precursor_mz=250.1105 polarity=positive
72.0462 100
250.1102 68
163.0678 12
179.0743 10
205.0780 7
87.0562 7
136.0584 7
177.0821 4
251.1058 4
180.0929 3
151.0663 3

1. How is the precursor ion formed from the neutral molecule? [M+H]+
2. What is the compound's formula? C11H12FN5O
3. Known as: 3-[5-(4-fluoro-3-methylphenyl)-2H-1,2,3,4-tetrazol-2-yl]propanamide
4. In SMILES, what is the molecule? Cc1cc(-c2nnn(CCC(N)=O)n2)ccc1F
5. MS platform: Bruker timsTOF Pro 2
6. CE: 20 eV
